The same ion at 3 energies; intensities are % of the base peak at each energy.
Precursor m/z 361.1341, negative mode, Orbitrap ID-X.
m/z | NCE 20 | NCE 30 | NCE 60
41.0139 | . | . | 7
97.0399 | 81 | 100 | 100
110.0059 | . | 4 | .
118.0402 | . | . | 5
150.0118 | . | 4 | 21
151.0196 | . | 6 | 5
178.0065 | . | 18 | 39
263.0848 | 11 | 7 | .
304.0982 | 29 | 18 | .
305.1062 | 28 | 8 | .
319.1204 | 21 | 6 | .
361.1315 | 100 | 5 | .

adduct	[M-H]-
formula	C17H22N4O3S
smiles	CCc1nnc(-c2cc(NC(=O)C3CCN(C(C)=O)CC3)c(C)s2)o1
name	1-ACETYL-N-[5-(5-ETHYL-1,3,4-OXADIAZOL-2-YL)-2-METHYLTHIOPHEN-3-YL]PIPERIDINE-4-CARBOXAMIDE
